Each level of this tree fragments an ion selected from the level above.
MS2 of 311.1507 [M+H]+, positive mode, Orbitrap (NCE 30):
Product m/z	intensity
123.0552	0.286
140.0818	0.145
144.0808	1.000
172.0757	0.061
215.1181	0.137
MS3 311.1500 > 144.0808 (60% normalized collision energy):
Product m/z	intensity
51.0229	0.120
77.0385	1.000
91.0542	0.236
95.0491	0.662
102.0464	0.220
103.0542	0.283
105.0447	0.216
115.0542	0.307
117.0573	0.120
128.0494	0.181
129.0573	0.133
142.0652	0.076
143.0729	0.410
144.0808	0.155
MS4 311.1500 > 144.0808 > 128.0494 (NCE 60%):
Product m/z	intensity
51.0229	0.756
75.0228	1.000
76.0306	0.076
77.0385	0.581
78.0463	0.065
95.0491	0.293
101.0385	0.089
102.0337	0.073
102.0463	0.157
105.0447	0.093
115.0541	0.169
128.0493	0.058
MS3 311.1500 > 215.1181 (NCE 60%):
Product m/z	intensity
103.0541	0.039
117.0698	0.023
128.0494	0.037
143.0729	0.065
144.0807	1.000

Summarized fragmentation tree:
C17H19N4O2+ -(C7H9N3O2)-> C10H10N+ -(CH4)-> C9H6N+
C17H19N4O2+ -(C4H4N2O)-> C13H15N2O+
{"formula": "C17H18N4O2", "smiles": "c1cnn(CCNC(=O)Cc2cn(C)c3ccccc23)c(=O)c1"}
